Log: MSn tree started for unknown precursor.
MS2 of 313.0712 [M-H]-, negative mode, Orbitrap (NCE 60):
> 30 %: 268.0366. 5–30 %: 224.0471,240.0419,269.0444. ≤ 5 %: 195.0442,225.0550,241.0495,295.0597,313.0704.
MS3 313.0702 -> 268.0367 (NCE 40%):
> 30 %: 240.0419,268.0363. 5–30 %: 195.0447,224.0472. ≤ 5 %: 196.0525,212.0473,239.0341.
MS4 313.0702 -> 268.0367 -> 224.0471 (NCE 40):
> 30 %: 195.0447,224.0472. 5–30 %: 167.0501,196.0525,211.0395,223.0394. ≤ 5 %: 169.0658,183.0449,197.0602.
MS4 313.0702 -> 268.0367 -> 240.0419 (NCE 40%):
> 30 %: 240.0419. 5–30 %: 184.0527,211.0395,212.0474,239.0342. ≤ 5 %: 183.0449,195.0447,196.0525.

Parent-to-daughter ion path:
C17H13O6- -(C2H5O)-> C15H8O5- -(CO2)-> C14H8O3-
C17H13O6- -(C2H5O)-> C15H8O5- -(CO)-> C14H8O4-
{"formula": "C17H14O6", "smiles": "CC(O)Cc1cc(O)c2c(c1)C(=O)c1cc(O)cc(O)c1C2=O", "name": "1,3,8-trihydroxy-6-[(2S)-2-hydroxypropyl]anthracene-9,10-dione", "reported_from": "Penicillium restrictum, Penicillium oxalicum, Echinaster echinophorus, Echinaster brasiliensis"}
